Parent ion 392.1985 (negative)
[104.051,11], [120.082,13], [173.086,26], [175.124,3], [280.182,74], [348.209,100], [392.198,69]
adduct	[M-H]-
formula	C23H27N3O3
precursor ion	C23H26N3O3-
fragments	348.209 C22H26N3O-; 280.182 C18H22N3-; 173.086 C11H11NO-; 120.082 C8H10N-; 104.051 C7H6N-
neutral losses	CO2 (carbon dioxide) to 348.209
smiles	Cc1cccc(N2CCN(Cc3ccc(NC(=O)C4(C(=O)O)CC4)cc3)CC2)c1
instrument	Bruker timsTOF Pro 2
collision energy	stepped 20/40/60 eV
ccs	218.4
